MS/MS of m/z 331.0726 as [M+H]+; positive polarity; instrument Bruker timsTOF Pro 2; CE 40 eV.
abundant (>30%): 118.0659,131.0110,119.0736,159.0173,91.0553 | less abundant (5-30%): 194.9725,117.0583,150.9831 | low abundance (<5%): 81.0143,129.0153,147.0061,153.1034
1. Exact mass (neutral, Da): 330.0650
2. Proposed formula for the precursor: C14H14F3N2O2S+
3. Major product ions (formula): 194.9725 C6H2F3O2S+; 150.9831 C5H2F3S+; 131.0110 C6H2F3+
4. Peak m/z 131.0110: C6H2F3+
5. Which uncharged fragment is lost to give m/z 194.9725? C8H12N2
6. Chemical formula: C14H13F3N2O2S
7. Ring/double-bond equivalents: 8
8. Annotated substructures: primary amine; sulfonamide; benzene ring; aryl fluoride
9. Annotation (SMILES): NC(CNS(=O)(=O)c1cc(F)c(F)c(F)c1)c1ccccc1
